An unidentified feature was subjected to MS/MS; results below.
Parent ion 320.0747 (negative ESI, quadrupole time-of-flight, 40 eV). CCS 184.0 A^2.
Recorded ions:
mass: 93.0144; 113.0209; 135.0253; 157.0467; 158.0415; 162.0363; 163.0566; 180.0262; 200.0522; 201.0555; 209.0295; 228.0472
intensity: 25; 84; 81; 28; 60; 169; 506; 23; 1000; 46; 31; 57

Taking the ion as [M-H]-, the neutral mass is 320.0747 + 1.0073 = 321.0820 Da.
71 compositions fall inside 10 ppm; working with C16H13F2NO4 (+2.2 ppm; RDBE 10).
Major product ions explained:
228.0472 C13H7FNO2-, loss of C3H5FO2
162.0363 C9H5FNO-, loss of C7H7FO3
113.0209 C6H3F2-, loss of C10H9NO4
Substructure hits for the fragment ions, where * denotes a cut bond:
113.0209 *c1ccc(F)cc1F
In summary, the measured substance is O=C(O)c1coc(C(=O)NC2(c3ccc(F)cc3F)CCC2)c1, of composition C16H13F2NO4.
